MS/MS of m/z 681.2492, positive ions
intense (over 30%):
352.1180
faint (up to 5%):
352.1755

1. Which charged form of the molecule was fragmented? [2M+Na]+
2. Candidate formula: C16H16FN5O2
3. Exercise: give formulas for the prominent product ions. 352.1180 C16H16FN5NaO2+
4. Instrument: Bruker timsTOF Pro 2
5. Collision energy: 40 eV
6. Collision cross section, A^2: 251.7
